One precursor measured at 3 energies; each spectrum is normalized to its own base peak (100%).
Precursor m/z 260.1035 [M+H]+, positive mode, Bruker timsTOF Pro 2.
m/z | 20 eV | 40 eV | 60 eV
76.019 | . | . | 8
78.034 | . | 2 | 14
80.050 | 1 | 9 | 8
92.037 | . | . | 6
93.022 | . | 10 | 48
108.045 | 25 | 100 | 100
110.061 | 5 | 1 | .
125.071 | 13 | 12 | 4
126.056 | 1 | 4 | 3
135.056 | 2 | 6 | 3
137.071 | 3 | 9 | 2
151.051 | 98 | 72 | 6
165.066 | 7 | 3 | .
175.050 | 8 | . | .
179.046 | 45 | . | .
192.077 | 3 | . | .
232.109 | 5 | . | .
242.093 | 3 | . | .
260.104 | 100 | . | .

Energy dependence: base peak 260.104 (C13H14N3O3+) at low CE -> 108.045 (C6H6NO+) at high CE.
Fragments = 151.051 C7H7N2O2+; 125.071 C6H9N2O+; 108.045 C6H6NO+; 93.022 C5H3NO+; 78.034 C5H4N+
Formula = C13H13N3O3
Smiles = COc1ccnc(NC(=O)c2cc(C3CC3)no2)c1
Name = 3-cyclopropyl-N-(4-methoxypyridin-2-yl)-1,2-oxazole-5-carboxamide
